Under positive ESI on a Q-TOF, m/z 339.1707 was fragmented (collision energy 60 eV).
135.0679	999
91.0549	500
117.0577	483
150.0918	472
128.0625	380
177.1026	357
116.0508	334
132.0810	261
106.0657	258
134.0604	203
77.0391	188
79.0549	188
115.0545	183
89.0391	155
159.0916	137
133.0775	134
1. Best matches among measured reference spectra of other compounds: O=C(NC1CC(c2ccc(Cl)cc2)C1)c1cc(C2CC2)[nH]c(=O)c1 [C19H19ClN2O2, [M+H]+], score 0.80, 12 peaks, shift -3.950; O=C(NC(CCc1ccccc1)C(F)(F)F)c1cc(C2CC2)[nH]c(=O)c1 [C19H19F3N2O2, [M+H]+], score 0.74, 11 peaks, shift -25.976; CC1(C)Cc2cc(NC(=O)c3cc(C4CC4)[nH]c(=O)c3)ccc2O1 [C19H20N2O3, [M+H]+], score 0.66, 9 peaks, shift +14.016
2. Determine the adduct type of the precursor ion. [M+H]+
3. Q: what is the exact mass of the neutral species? 338.1630
4. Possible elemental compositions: C20H22N2O3 (+1.1 ppm), C10H23ClF4N6 (+7.5 ppm), C15H28F2N2S2 (-8.2 ppm); 45 CHNOPSFCl formulas within 10 ppm
5. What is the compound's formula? C20H22N2O3
6. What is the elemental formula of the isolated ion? C20H23N2O3+
7. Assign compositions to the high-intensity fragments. 177.1026 C10H13N2O+; 135.0679 C8H9NO+; 128.0625 C10H8+; 117.0577 C8H7N+; 91.0549 C7H7+
8. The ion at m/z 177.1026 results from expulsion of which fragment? C10H10O2
9. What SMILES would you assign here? O=C(NC1CC(CO)(c2ccccc2)C1)c1cc(C2CC2)[nH]c(=O)c1
